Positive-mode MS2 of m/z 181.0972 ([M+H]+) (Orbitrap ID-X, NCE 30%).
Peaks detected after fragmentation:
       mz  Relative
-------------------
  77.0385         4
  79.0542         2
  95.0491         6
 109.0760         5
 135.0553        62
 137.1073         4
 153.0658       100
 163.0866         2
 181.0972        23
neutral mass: 180.0899
precursor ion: C9H13N2O2+
neutral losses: C2H4 (ethylene) to 153.0658, CO2 (carbon dioxide) to 137.1073
formula: C9H12N2O2
smiles: CCn1nc(C2CC2)cc1C(=O)O
name: 3-cyclopropyl-1-ethyl-1H-pyrazole-5-carboxylic acid
